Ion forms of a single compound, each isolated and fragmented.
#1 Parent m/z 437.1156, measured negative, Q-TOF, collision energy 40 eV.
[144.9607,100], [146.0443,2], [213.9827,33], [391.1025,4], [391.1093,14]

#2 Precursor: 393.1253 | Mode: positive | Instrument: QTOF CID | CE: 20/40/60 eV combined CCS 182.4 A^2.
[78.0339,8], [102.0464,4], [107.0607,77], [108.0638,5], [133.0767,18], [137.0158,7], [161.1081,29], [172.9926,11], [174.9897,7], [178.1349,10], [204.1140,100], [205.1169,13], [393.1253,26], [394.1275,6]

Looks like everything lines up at 392.1174 from 437.1156 as [M+HCOO]-; 392.1180 from 393.1253 as [M+H]+ neutral.
Best-fit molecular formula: C19H22Cl2N4O. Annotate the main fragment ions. from the [M+H]+ precursor, 204.1140 C11H14N3O+; 172.9926 C8H7Cl2+; 161.1081 C10H13N2+; 133.0767 C8H9N2+; 107.0607 C6H7N2+. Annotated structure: CC(NC(=O)NC1CCN(c2ccccn2)CC1)c1ccc(Cl)c(Cl)c1.
